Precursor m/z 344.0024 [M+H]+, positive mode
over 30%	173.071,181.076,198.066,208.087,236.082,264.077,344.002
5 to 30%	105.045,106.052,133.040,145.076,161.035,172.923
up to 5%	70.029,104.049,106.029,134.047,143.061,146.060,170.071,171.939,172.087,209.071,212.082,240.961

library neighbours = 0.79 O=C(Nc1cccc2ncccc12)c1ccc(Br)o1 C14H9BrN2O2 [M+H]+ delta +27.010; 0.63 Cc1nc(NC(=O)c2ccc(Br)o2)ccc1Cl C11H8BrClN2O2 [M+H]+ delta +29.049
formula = C15H10BrN3O2
fragments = 264.077 C15H10N3O2+; 236.082 C14H10N3O+; 198.066 C11H8N3O+; 172.923 C5H2BrO2+
groups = amide; benzene ring; furan; pyrimidine; aryl bromide
smiles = O=C(Nc1cnc(-c2ccccc2)nc1)c1ccc(Br)o1
instrument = Orbitrap ID-X
collision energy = NCE 45
